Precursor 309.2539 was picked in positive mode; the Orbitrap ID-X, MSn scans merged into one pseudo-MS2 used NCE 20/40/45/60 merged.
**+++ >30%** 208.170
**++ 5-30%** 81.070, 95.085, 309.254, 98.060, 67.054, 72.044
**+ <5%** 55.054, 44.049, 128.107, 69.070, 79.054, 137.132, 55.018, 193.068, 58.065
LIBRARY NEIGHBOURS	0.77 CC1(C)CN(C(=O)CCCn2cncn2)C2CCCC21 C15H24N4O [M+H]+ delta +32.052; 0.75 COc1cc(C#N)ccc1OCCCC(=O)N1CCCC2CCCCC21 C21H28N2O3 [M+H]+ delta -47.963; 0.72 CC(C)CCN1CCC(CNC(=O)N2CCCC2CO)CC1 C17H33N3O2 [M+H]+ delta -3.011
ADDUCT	[M+H]+
FORMULA	C18H32N2O2
FRAGMENTS	208.170 C13H22NO+, 95.085 C7H11+, 81.070 C6H9+
SMILES	O=C(NCCN1CCC(O)CC1)C1CCCC2CCCCC21
